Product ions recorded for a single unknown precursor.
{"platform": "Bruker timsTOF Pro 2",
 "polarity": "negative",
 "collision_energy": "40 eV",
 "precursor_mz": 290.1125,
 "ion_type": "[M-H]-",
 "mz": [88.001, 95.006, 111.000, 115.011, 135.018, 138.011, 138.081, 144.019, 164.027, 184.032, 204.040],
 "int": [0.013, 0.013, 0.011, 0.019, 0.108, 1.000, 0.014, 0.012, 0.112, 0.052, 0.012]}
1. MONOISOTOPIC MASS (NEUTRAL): 291.1195
2. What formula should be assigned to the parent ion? C12H15F3N3O2-
3. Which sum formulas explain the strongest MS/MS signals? 164.027 C7H3FN3O-; 138.011 C5HFN3O-; 135.018 C4H2F3N2-
4. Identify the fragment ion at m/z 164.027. C7H3FN3O-
5. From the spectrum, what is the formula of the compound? C12H16F3N3O2
6. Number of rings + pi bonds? 5
7. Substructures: amide, imidazole, trifluoromethyl
8. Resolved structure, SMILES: CC(C)OC1CC(NC(=O)c2nc[nH]c2C(F)(F)F)C1
